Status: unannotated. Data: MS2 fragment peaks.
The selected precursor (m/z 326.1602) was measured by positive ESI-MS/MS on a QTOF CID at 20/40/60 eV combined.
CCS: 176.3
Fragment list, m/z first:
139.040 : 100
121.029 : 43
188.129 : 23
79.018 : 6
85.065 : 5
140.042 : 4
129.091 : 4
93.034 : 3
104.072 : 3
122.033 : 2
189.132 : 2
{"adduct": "[M+H]+", "formula": "C16H23NO6", "groups": "carboxylic acid; amide; furan", "smiles": "Cc1oc(CN(C)C(=O)C(C)OCC2CCCO2)cc1C(=O)O", "name": "2-methyl-5-({N-methyl-2-[(oxolan-2-yl)methoxy]propanamido}methyl)furan-3-carboxylic acid"}
